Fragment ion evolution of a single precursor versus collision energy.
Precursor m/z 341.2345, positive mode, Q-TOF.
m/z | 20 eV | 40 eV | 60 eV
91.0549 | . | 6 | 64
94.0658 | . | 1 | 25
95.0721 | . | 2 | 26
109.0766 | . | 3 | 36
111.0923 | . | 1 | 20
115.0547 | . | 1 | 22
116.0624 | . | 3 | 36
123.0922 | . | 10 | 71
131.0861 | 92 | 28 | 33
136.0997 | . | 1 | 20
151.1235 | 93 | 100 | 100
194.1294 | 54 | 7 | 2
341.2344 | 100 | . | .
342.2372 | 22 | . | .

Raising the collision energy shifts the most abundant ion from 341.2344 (C20H29N4O+) to 151.1235 (C9H15N2+).
Which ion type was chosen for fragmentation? [M+H]+
What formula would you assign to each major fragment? 194.1294 C10H16N3O+, 151.1235 C9H15N2+, 136.0997 C8H12N2+, 131.0861 C10H11+, 123.0922 C7H11N2+, 116.0624 C9H8+, 115.0547 C9H7+, 111.0923 C6H11N2+
Which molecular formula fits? C20H28N4O
Please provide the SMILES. c1cc(C2CC2)ccc1CNC(=O)NC(C)Cc1c(C)nn(C)c1C
